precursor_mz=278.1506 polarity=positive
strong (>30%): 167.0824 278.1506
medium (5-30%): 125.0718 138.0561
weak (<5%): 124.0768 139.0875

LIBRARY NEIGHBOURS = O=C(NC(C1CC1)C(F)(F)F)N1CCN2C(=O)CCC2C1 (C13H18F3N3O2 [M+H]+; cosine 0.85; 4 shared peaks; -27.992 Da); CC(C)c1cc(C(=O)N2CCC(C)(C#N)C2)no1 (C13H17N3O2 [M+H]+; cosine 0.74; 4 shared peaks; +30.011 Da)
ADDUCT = [M+H]+
FORMULA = C14H19N3O3
SMILES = CC(C)c1cc(C(=O)N2CCN3C(=O)CCC3C2)no1
INSTRUMENT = Bruker timsTOF Pro 2
COLLISION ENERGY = 20 eV
CCS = 169.6
